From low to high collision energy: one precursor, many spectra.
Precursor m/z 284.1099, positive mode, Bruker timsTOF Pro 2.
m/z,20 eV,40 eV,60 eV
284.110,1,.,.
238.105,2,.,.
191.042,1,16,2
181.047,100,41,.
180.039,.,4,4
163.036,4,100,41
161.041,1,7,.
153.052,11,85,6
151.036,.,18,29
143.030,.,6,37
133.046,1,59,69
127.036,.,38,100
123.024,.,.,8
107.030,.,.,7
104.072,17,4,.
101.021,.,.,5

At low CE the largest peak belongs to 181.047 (C10H7F2O+); by high CE, 127.036 (C7H5F2+) is largest.
adduct	[M+H]+
fragments	181.047 C10H7F2O+; 163.036 C10H5F2+; 153.052 C9H7F2+; 151.036 C9H5F2+; 127.036 C7H5F2+; 104.072 C4H10NO2+
formula	C14H15F2NO3
smiles	CC(C(=O)O)N(C)C(=O)C1CC1c1ccc(F)cc1F
